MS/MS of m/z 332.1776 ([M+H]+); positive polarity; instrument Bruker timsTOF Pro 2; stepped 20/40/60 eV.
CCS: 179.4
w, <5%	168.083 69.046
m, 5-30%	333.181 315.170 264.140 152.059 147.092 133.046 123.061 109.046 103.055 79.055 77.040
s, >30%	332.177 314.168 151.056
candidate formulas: C10H24ClF2N7O (+1.3 ppm), C18H22FN3O2 (+2.2 ppm), C8H20F3N9O2 (+3.4 ppm); 36 CHNOPSFCl formulas within 10 ppm
formula: C18H22FN3O2
rdbe: 9
smiles: CCc1ccc(F)cc1C(=O)NC1CC(Cn2cccn2)CC1O
